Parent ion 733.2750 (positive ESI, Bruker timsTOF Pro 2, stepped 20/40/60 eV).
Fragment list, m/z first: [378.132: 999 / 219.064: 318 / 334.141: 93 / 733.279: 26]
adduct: [2M+Na]+
formula: C20H21NO5
fragments: 378.132 C20H21NNaO5+, 334.141 C19H21NNaO3+
rdbe: 11
smiles: COc1cccc(OC)c1CC(=O)N1CCc2ccccc2C1C(=O)O
name: 2-[2-(2,6-dimethoxyphenyl)acetyl]-1,2,3,4-tetrahydroisoquinoline-1-carboxylic acid
